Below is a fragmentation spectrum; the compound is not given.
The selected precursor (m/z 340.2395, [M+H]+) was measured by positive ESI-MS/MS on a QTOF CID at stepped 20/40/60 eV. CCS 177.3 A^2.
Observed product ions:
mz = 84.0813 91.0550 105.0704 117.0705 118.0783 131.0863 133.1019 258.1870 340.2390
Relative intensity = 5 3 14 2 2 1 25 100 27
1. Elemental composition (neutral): C21H29N3O
2. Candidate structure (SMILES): Cc1nccn1CC1CCCN1C(=O)CCc1ccc(C(C)C)cc1
